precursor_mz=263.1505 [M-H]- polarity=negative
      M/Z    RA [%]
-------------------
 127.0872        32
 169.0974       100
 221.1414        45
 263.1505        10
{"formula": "C13H20N4O2", "smiles": "CC(=O)N1CCC(C)(C(=O)NCc2c[nH]nc2C)C1", "instrument": "Bruker timsTOF Pro 2", "collision_energy": "20 eV", "ccs": "175.0"}
